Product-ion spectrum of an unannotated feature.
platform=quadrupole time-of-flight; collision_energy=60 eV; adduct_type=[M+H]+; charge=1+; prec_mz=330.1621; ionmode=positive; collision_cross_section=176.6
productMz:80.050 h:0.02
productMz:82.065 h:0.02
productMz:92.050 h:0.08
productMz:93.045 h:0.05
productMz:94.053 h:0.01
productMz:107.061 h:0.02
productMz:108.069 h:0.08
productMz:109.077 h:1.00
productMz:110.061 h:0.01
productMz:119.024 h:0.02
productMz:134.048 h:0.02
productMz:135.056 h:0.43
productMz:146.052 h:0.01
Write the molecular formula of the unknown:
C18H20FN3O2
Functional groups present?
urea, benzene ring, pyridine, aryl fluoride
What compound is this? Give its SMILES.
Cc1cc(NC(=O)NCC2CCOC2c2ccc(F)cc2)ccn1
